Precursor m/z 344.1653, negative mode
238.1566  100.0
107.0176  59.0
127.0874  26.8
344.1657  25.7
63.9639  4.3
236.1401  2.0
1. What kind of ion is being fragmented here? [M-H]-
2. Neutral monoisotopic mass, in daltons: 345.1722
3. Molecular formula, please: C15H27N3O4S
4. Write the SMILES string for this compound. CCCS(=O)(=O)N1CCCCC1C(=O)NCCC1CCC(=O)N1
5. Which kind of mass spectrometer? Bruker timsTOF Pro 2
6. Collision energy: 20/40/60 eV combined
7. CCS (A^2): 179.3
